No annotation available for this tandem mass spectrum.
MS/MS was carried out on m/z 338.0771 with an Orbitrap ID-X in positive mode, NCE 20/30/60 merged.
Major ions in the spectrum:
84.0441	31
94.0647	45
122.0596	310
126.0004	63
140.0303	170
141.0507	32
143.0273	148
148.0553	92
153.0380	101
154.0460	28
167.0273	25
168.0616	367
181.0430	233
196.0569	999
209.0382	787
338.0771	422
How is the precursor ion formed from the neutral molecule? [M+H]+. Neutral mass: 337.0697. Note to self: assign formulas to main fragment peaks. 209.0382 C9H9N2O2S+, 196.0569 C10H8F2NO+, 181.0430 C8H9N2OS+, 168.0616 C9H8F2N+, 148.0553 C9H7FN+, 143.0273 C5H7N2OS+, 140.0303 C7H4F2N+, 126.0004 C5H4NOS+. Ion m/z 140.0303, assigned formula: C7H4F2N+. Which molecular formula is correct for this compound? C15H13F2N3O2S. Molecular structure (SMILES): Cc1cc(=O)n2c(n1)SCC2CC(=O)Nc1ccc(F)c(F)c1.
